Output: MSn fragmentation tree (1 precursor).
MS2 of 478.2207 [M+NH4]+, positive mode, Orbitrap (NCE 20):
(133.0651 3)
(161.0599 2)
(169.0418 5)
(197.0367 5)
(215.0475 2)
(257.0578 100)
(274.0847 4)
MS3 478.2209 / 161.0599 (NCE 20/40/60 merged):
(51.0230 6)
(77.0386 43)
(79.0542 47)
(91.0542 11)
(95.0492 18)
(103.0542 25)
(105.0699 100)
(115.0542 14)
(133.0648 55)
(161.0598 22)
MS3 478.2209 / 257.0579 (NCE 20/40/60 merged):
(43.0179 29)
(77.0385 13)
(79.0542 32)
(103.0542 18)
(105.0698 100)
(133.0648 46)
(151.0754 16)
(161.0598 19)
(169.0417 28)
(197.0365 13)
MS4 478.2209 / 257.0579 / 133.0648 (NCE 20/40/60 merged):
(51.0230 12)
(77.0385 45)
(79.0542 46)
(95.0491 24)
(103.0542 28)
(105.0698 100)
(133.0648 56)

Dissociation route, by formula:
C22H37ClNO8+, minus C12H28ClNO6 gives C10H9O2+
C22H37ClNO8+, minus C10H23NO4 gives C12H14ClO4+, minus C3H5ClO3 gives C9H9O+
FORMULA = C22H33ClO8
CLASS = Prenol lipids / Monoterpenoids
NAME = Chlorovaltrate K
SMILES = CC(=O)OC1CC2C(COC(=O)CC(C)C)=COC(OC(=O)CC(C)C)C2C1(O)CCl
